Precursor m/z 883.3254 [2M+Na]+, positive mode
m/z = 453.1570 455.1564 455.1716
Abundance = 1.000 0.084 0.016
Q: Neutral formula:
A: C21H26N4O4S
Q: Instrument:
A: Bruker timsTOF Pro 2
Q: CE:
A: 40 eV
Q: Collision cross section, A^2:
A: 274.2
